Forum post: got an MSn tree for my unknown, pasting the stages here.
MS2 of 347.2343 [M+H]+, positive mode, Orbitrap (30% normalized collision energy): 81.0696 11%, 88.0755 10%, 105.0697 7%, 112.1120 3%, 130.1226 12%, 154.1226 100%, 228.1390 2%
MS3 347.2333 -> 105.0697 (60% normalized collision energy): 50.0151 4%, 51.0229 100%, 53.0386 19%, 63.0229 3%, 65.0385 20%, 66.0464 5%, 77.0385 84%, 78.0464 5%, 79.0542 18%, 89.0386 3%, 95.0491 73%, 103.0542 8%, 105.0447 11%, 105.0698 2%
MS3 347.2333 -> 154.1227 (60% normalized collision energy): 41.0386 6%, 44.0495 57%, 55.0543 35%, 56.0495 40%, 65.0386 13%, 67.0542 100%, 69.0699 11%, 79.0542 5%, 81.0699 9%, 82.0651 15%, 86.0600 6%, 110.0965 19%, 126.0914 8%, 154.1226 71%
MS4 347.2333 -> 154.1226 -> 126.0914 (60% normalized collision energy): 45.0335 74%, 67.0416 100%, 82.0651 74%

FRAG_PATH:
C20H31N2O3+ -(C12H22N2O3)-> C8H9+
C20H31N2O3+ -(C11H15NO2)-> C9H16NO+ -(C2H4)-> C7H12NO+
Q: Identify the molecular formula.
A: C20H30N2O3
Q: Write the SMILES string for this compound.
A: COCc1cccc(CNC(=O)CC2(N3CCOCC3)CCCC2)c1
